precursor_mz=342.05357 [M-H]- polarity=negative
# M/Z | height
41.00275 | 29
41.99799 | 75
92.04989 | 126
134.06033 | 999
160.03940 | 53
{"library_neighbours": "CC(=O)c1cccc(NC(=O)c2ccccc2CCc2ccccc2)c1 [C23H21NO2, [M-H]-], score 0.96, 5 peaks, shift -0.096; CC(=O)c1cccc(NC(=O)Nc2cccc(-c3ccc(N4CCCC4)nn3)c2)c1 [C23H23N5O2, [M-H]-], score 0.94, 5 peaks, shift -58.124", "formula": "C18H14ClNO4", "diagnostic_ions": "41.99799 = cyanate", "smiles": "C1(C(=O)Nc2ccc(C(C)=O)cc2)Cc2ccc(Cl)cc2C(=O)O1", "instrument": "Orbitrap ID-X", "collision_energy": "NCE 60"}
